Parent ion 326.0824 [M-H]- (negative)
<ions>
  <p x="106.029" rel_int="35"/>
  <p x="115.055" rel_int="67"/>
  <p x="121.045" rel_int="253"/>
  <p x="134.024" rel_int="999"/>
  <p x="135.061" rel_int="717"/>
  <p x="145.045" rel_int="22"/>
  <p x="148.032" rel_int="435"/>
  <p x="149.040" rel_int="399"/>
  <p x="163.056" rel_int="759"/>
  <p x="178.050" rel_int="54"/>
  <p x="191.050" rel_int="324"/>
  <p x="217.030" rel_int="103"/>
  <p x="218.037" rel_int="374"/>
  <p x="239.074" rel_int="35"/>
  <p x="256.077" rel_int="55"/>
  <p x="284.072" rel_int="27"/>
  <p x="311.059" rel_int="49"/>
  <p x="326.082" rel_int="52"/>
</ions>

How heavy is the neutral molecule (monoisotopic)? 327.0907. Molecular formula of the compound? C18H14FNO4. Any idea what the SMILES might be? C1(O)=C(C(C)=O)C(c2cccc(F)c2)N(c2ccc(O)cc2)C1=O. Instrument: Orbitrap ID-X. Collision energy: NCE 45%.
